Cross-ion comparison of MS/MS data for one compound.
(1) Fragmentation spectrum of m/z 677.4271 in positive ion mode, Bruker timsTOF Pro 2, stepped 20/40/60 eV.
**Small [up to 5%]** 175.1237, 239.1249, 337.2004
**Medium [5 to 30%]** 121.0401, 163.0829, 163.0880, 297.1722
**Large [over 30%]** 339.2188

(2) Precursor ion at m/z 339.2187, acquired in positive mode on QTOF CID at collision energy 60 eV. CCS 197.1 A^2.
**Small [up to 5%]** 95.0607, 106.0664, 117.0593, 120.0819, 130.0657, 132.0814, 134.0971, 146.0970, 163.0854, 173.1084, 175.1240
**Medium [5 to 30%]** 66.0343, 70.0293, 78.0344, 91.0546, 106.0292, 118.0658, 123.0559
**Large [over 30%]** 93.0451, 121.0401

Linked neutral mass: 338.2099 from 677.4271 as [2M+H]+; 338.2114 from 339.2187 as [M+H]+
formula: C20H26N4O
fragments: from the [M+H]+ precursor, 123.0559 C6H7N2O+; 121.0401 C6H5N2O+; 93.0451 C5H5N2+; 78.0344 C5H4N+; 66.0343 C4H4N+
smiles: Cc1cccc(N2CCN(C(=O)c3ccc(NC(C)C)nc3)CC2)c1
